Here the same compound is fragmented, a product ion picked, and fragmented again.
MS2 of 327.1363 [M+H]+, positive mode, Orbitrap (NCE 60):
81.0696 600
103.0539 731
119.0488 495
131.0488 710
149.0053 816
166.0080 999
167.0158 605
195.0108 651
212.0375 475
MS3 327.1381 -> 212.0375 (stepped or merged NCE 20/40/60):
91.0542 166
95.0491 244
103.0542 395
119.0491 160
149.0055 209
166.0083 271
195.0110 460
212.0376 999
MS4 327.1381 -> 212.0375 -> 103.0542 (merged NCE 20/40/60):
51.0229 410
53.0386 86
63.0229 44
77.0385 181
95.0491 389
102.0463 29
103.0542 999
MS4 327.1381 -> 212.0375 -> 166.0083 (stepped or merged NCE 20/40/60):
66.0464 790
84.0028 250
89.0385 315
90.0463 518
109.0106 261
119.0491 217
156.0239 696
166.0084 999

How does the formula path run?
C15H23N2O4S+ -(C6H13NO)-> C9H10NO3S+ -(CH3NO3S)-> C8H7+
C15H23N2O4S+ -(C6H13NO)-> C9H10NO3S+ -(CH4NO)-> C8H6O2S+
Q: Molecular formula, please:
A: C15H22N2O4S
Q: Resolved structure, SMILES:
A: O=S(N)(=O)c1cc(C(=O)NC2CCCOCC2)cc(C)c1C
